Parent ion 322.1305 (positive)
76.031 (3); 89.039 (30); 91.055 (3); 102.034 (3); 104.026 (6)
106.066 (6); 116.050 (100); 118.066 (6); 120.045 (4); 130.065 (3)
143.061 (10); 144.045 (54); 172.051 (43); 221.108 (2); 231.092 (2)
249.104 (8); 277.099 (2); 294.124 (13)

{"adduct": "[M+H]+", "formula": "C17H15N5O2", "fragments": "172.051 C9H6N3O+; 144.045 C9H6NO+; 120.045 C7H6NO+; 118.066 C8H8N+; 116.050 C8H6N+; 106.066 C7H8N+; 89.039 C7H5+", "diagnostic_ions": "91.055 = benzyl/tropylium", "smiles": "NC(=O)Cc1ccc(NC(=O)c2ccccc2-n2ccnn2)cc1", "name": "N-[4-(carbamoylmethyl)phenyl]-2-(1H-1,2,3-triazol-1-yl)benzamide", "instrument": "Bruker timsTOF Pro 2", "collision_energy": "20/40/60 eV combined", "ccs": "166.9"}
